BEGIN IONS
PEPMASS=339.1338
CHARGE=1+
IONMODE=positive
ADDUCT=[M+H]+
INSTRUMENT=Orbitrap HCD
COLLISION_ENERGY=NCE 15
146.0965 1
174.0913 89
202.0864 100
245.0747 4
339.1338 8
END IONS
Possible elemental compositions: C19H18N2O4 (-0.4 ppm), C10H20FN6O4P (-0.7 ppm), C11H23Cl2F3N4 (+4.0 ppm), C19H21ClF2O (+4.8 ppm), C10H17F3N8S (+4.8 ppm); 35 CHNOPSFCl formulas within 5 ppm. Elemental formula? C19H18N2O4. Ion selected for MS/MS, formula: C19H19N2O4+. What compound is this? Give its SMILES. CC1(C)C(=O)N(CC(=O)Nc2ccc3c(c2)OCO3)c2ccccc21. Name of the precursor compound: N-(2H-1,3-BENZODIOXOL-5-YL)-2-(3,3-DIMETHYL-2-OXO-2,3-DIHYDRO-1H-INDOL-1-YL)ACETAMIDE.
